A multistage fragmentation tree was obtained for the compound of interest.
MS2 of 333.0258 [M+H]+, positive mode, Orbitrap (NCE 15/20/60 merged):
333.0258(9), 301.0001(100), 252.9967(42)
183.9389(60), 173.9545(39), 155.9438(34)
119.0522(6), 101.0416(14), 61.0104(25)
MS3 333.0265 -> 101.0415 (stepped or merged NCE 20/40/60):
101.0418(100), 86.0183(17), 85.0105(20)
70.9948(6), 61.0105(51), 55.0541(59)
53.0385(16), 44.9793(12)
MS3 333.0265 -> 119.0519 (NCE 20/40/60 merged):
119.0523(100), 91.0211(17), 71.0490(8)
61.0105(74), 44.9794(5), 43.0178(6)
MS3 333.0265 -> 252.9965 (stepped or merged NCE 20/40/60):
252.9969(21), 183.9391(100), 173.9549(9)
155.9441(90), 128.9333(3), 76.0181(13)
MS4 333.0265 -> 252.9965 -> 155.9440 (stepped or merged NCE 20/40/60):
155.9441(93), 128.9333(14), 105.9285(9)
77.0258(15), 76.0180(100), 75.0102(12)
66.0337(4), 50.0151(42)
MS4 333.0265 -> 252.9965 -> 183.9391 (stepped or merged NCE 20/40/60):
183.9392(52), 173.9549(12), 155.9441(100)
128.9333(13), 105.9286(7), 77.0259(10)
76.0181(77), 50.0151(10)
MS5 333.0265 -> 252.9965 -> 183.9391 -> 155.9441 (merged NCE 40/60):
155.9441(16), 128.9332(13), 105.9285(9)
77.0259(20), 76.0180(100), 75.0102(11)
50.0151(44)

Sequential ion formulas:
C12H18BrN2O2S+ -(C7H9BrN2O2)-> C5H9S+
C12H18BrN2O2S+ -(C7H7BrN2O)-> C5H11OS+
C12H18BrN2O2S+ -(C2H8OS)-> C10H10BrN2O+ -(C5H7NO)-> C5H3BrN+
C12H18BrN2O2S+ -(C2H8OS)-> C10H10BrN2O+ -(C4H7N)-> C6H3BrNO+ -(CO)-> C5H3BrN+
Q: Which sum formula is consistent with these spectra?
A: C12H17BrN2O2S
Q: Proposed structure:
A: C(CCSC)(CNC(=O)c1cncc(Br)c1)OC
